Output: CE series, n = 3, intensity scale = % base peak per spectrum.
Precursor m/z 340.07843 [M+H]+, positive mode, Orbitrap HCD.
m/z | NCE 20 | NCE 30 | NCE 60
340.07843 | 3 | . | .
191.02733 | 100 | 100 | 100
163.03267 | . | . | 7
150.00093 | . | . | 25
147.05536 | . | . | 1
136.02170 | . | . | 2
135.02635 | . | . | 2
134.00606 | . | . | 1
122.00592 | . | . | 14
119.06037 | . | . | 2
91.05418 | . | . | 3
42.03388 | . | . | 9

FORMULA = C14H17N3O3S2
SMILES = Cn1cc(C(=O)N2CCC(S(C)(=O)=O)C2)c(-c2cccs2)n1
